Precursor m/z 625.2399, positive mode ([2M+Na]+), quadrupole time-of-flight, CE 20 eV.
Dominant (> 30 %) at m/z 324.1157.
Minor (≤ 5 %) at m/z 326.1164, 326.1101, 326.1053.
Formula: C16H19N3OS
Precursor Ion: C32H38N6NaO2S2+
